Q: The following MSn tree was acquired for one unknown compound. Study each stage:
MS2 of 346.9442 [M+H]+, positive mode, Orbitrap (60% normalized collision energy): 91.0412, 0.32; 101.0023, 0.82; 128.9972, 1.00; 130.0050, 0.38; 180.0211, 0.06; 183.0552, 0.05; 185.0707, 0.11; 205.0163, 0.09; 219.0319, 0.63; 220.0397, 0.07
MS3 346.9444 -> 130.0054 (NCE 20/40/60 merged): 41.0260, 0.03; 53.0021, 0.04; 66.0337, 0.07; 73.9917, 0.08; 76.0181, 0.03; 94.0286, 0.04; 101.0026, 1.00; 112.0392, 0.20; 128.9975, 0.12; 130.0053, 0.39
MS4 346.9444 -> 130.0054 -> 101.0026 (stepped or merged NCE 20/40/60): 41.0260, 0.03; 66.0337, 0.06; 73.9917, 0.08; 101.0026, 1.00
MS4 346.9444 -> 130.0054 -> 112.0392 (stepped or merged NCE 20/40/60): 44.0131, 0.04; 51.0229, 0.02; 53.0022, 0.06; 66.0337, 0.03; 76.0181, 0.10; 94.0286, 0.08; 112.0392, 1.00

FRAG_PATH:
C11H9ClIN2O+ -(C6H4IN)-> C5H5ClNO+ -(CHO)-> C4H4ClN+
1. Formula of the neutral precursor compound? C11H8ClIN2O
2. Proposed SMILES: Cc1nc(I)ccc1Oc1ccnc(Cl)c1
3. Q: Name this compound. 3-((2-chloropyridin-4-yl)oxy)-6-iodo-2-methylpyridine
